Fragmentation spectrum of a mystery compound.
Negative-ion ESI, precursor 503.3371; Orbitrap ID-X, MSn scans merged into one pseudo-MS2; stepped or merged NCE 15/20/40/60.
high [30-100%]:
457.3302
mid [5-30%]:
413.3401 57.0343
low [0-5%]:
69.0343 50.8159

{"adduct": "[M+HCOO]-", "neutral_mass": "458.3396", "precursor_ion": "C30H47O6-", "formula": "C29H46O4", "name": "Platanic acid", "smiles": "C1CC2(C(=O)O)CCC3(C)C(CCC4C5(C)CCC(O)C(C)(C)C5CCC43C)C2C1C(C)=O"}
